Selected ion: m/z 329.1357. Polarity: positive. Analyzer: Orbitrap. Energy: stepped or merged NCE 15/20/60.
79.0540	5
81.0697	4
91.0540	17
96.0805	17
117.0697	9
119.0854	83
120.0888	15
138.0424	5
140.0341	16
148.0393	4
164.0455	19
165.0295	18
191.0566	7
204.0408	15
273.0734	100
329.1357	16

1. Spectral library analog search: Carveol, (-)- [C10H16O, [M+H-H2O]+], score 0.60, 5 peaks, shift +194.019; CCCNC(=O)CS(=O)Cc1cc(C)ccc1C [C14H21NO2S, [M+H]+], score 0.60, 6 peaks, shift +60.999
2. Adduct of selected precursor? [M+H]+
3. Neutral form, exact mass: 328.1284
4. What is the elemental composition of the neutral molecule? C15H16N6O3
5. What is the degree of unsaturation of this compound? 11
6. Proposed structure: CC(C)(C)OC(=O)c1ccc(-n2[nH]cc(-n3ccnn3)c2=O)nc1
7. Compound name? IOX4
